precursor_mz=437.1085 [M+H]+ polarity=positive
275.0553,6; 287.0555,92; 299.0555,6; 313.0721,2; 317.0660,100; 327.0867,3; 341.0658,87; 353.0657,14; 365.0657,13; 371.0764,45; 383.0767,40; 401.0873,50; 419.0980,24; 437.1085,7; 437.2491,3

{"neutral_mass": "436.1006", "candidate_formulas": "C10H22Cl2F4N6O4 (-0.8 ppm), C20H20O11 (+1.5 ppm), C13H21Cl2F3N6O3 (+1.8 ppm), C11H23Cl2F5N6S (+2.3 ppm), C13H23ClF2N4O6S (+4.0 ppm); 155 CHNOPSFCl formulas within 5 ppm", "formula": "C20H20O11", "class": "Benzopyrans / 1-benzopyrans", "smiles": "COc1c(O)ccc2c(=O)c3c(O)c(C4OC(CO)C(O)C(O)C4O)c(O)cc3oc12", "name": "Irisxanthone", "instrument": "Orbitrap ID-X", "collision_energy": "20% (normalized)"}
